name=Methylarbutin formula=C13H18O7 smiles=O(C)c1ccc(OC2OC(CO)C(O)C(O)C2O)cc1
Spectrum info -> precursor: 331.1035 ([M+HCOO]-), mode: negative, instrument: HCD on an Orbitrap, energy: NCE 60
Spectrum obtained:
44.9979 100
59.0136 5
108.0217 3
71.0137 2
